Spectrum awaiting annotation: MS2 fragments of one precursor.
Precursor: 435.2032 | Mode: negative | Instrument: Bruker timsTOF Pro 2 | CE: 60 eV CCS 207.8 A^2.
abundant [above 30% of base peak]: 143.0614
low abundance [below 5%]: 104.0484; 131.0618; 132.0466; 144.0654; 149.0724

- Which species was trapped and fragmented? [M+HCOO]-
- Deduce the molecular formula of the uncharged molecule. C23H26N4O2
- Contained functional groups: amide; alcohol; benzene ring; pyridine; imidazole
- Molecular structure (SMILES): O=C(CCc1ccccn1)NC1CC(Cn2ccnc2-c2ccccc2)CC1O
